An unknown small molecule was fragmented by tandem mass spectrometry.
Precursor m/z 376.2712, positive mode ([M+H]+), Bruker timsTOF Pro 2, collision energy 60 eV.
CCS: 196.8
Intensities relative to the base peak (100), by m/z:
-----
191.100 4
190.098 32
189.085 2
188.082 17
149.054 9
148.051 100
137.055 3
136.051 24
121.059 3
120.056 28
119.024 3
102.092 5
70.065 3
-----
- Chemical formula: C20H33N5O2
- What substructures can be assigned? methoxy, tertiary amine, aniline nitrogen, urea, pyridine, piperazine, pyrrolidine
- What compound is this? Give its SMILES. CCCC1CN(C(=O)Nc2cccnc2N2CCCC2)CCN1CCOC
